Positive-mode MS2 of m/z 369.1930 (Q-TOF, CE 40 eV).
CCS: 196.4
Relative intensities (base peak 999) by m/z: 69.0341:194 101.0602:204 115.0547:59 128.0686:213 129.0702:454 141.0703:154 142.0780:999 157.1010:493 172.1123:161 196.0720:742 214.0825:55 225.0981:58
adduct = [M+H]+
formula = C20H24N4O3
groups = amide; methoxy; benzene ring
smiles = COC1COCC1n1cc(C(=O)N2CC=C(c3ccccc3C)CC2)nn1
